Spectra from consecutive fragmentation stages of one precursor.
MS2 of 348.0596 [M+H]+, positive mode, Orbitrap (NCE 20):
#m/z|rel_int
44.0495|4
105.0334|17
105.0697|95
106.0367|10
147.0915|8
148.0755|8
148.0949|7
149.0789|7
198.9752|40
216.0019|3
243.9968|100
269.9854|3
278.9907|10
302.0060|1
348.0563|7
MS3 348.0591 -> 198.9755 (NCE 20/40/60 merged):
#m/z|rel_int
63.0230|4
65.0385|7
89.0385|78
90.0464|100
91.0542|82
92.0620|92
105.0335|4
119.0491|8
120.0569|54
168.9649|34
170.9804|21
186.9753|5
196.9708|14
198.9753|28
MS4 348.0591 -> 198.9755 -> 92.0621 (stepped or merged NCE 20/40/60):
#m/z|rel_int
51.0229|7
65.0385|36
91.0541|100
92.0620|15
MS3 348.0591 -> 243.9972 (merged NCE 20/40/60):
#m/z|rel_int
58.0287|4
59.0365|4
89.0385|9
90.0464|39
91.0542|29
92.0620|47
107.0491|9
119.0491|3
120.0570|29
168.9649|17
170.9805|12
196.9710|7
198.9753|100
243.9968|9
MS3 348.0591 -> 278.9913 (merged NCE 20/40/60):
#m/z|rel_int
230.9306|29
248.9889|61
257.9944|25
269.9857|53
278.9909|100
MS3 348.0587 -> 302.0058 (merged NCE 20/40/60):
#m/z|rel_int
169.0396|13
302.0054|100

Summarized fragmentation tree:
C17H19BrNO2+ -(C9H11NO)-> C8H8BrO+ -(CBrO)-> C7H8+
C17H19BrNO2+ -(C8H8)-> C9H11BrNO2+
{"formula": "C17H18BrNO2", "smiles": "Cc1ccc(OCC(=O)NC(C)c2ccccc2)c(Br)c1"}
